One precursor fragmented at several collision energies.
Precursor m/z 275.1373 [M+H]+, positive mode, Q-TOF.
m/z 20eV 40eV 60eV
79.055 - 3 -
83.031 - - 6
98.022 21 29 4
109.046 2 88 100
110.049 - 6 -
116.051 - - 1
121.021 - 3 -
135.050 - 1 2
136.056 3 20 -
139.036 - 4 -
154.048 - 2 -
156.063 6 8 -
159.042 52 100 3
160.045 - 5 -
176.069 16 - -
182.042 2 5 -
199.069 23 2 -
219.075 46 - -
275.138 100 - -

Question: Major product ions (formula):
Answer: 219.075 C9H10F3N2O+; 199.069 C9H9F2N2O+; 176.069 C8H9F3N+; 159.042 C8H6F3+; 98.022 C2H3F3N+
Question: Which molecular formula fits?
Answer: C13H17F3N2O
Question: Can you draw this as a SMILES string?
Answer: CCC(C)NC(=O)NC(c1ccccc1)C(F)(F)F
